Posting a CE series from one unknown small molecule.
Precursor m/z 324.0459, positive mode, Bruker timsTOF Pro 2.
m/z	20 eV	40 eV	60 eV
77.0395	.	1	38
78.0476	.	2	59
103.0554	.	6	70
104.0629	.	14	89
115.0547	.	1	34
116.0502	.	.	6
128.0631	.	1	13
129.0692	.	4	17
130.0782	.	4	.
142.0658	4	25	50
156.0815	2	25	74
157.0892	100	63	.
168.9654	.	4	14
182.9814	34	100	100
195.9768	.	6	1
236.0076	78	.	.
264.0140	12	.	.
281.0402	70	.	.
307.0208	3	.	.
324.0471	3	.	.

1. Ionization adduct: [M+H]+
2. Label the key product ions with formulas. 281.0402 C11H14BrN4+; 264.0140 C11H11BrN3+; 182.9814 C8H8Br+; 168.9654 C7H6Br+; 104.0629 C8H8+; 103.0554 C8H7+; 77.0395 C6H5+
3. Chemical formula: C12H14BrN5O
4. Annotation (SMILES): Cc1cccc(Cn2cc(CNC(N)=O)nn2)c1Br
